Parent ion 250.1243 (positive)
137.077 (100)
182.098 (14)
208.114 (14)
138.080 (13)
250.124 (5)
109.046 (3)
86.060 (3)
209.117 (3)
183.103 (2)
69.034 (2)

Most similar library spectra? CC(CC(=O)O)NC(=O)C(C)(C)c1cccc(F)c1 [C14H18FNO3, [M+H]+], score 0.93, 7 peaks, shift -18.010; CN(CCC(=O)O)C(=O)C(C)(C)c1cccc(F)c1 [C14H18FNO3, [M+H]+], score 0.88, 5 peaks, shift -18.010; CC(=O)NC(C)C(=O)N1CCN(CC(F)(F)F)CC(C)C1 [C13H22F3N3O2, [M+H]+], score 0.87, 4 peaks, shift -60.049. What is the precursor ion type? [M+H-CH3OH]+. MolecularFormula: C15H20FNO3. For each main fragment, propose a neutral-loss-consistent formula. 208.114 C12H15FNO+; 182.098 C10H13FNO+; 137.077 C9H10F+. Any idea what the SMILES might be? COC(=O)CC(C)NC(=O)C(C)(C)c1ccc(F)cc1. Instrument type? Bruker timsTOF Pro 2. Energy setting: 20 eV. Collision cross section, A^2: 154.2.
